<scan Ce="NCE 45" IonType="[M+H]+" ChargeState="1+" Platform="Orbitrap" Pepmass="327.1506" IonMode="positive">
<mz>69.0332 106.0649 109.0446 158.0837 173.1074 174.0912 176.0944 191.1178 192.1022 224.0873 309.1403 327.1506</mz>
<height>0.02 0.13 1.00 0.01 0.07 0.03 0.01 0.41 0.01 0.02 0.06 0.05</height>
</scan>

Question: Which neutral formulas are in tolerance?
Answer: C19H19FN2O2 (+0.8 ppm), C10H22N4O8 (-1.3 ppm), C18H24ClFO2 (-4.8 ppm); 23 CHNOPSFCl formulas within 5 ppm
Question: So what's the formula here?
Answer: C19H19FN2O2
Question: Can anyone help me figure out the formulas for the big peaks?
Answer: 309.1403 C19H18FN2O+; 191.1178 C11H15N2O+; 174.0912 C11H12NO+; 173.1074 C11H13N2+; 109.0446 C7H6F+; 106.0649 C7H8N+
Question: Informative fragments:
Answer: 109.0446 = fluorobenzyl
Question: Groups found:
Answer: amide, lactam, benzene ring, aryl fluoride
Question: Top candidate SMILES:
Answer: Cc1ccc(NC(=O)Cc2ccc(F)cc2)cc1N1CCCC1=O
Question: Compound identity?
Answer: 2-(4-fluorophenyl)-N-[4-methyl-3-(2-oxopyrrolidin-1-yl)phenyl]acetamide
